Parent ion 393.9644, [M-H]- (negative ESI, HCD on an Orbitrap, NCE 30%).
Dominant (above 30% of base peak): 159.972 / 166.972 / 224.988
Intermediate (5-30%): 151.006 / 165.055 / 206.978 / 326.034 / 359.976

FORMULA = C16H11Cl2N3OS2
GROUPS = amide; aniline nitrogen; benzene ring; thiophene; aryl chloride
SMILES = O=C(NNC(=S)Nc1ccc(Cl)cc1)c1sc2ccccc2c1Cl
